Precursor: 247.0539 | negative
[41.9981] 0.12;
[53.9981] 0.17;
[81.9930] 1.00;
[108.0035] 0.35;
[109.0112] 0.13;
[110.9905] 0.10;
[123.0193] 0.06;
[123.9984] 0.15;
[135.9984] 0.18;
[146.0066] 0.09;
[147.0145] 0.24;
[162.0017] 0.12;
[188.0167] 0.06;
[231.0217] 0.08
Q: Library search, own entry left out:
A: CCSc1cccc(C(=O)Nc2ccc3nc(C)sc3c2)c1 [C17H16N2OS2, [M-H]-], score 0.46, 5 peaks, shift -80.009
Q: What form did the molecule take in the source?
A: [M-H]-
Q: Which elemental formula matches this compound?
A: C12H12N2O2S
Q: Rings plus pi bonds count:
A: 8
Q: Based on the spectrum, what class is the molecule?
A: Carbonyl compounds
Q: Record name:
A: Enoximone
Q: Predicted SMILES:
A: CSc1ccc(C(=O)c2[nH]c(=O)[nH]c2C)cc1
Q: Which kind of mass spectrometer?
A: Orbitrap ID-X
Q: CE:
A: NCE 60
